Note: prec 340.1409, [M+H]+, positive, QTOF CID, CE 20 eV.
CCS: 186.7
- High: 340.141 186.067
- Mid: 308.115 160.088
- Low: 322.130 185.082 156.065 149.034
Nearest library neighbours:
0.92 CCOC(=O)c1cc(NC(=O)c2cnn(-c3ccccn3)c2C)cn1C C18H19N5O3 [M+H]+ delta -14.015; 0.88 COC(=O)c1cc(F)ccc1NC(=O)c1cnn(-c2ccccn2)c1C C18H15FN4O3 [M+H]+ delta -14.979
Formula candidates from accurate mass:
C10H22F4N3O3P (+0.4 ppm), C17H17N5O3 (+1.4 ppm), C12H26ClN5S2 (+5.3 ppm), C15H14FN9 (-5.9 ppm); 49 CHNOPSFCl formulas within 10 ppm
MolecularFormula:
C17H17N5O3
Product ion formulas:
308.115 C16H14N5O2+; 186.067 C10H8N3O+; 160.088 C9H10N3+
Which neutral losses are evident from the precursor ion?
CH4O (methanol) to 308.115
Compound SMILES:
O=C(OC)c1cc(NC(=O)c2cnn(-c3ccccn3)c2C)cn1C
